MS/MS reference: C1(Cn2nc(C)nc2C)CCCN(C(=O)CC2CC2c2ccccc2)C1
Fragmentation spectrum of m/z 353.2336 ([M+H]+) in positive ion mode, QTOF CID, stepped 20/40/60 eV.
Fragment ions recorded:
353.2348 100
256.1701 14
221.1401 18
195.1609 23
159.0807 4
131.0860 18
129.0701 3
117.0703 11
116.0621 3
115.0546 5
98.0970 24
98.0719 6
91.0547 17
Collision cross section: 180.4
